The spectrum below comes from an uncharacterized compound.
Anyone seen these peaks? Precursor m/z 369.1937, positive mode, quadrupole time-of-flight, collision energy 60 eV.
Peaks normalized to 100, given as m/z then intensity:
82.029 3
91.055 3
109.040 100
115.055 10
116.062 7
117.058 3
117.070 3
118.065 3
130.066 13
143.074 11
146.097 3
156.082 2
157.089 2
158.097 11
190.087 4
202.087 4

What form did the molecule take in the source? [M+H]+. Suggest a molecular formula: C20H24N4O3. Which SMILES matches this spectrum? Cc1c(C(=O)N2CCc3c(cccc3N3CCOC3=O)C2)cnn1C(C)C.
